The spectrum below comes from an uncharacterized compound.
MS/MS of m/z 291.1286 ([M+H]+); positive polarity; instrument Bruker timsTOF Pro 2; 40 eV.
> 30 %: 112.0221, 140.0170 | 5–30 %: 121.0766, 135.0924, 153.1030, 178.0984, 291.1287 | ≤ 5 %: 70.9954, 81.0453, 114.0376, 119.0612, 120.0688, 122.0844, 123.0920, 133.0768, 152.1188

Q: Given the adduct [M+H]+, what is the neutral mass? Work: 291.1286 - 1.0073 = 290.1213 Da.
There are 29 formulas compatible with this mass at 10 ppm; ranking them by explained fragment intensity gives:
C11H19FN4O2S +0.2 ppm, 100%
C14H18N4OS +4.1 ppm, 100%
C12H23N2O2PS -1.6 ppm, 94%
Result: C14H18N4OS (+4.1 ppm, RDBE 8). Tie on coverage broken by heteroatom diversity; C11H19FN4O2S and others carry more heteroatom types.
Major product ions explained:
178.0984 C9H12N3O+, loss of C5H7NS
140.0170 C6H6NOS+, loss of C8H13N3
135.0924 C8H11N2+, loss of C6H8N2OS
121.0766 C7H9N2+, loss of C7H10N2OS
120.0688 C7H8N2+, loss of C7H11N2OS
112.0221 C5H6NS+, loss of C9H13N3O
81.0453 C4H5N2+, loss of C10H14N2OS
The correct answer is N-({5H,6H,7H,8H-imidazo[1,2-a]pyridin-6-yl}methyl)-2,4-dimethyl-1,3-thiazole-5-carboxamide, C14H18N4OS, SMILES Cc1nc(C)c(C(=O)NCC2CCc3nccn3C2)s1.
